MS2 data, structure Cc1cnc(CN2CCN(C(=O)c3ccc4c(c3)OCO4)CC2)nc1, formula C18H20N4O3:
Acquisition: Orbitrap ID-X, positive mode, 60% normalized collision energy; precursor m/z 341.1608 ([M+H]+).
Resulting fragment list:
{149.0230, 100} C8H5O3+
{121.0280, 19} C7H5O2+
{65.0383, 9} C5H5+
{139.0387, 5}
{109.0281, 3} C6H5O2+
{84.0678, 2} C4H8N2+
